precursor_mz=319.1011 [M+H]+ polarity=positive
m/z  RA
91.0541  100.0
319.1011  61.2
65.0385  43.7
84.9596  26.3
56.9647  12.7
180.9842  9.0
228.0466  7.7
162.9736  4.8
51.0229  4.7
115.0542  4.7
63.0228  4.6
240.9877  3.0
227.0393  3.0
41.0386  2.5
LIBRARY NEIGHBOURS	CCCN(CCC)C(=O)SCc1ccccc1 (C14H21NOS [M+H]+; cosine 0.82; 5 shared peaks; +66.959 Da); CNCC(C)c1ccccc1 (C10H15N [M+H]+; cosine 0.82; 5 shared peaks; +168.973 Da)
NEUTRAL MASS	318.0939
FORMULA	C18H14N4S
PRECURSOR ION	C18H15N4S+
SMILES	c1cc2nnc(SCc3ccccc3)n2nc1-c1ccccc1
INSTRUMENT	Orbitrap ID-X, MSn scans merged into one pseudo-MS2
COLLISION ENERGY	stepped or merged NCE 20/30/40/60
